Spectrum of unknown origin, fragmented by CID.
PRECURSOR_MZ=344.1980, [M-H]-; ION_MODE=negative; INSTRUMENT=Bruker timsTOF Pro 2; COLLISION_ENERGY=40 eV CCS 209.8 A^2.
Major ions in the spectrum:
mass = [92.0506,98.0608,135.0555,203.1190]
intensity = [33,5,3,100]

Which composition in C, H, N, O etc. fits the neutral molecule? C19H27N3O3
Compound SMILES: CCNC(=O)CCCC(=O)Nc1ccc(C(=O)NC2CCCC2)cc1
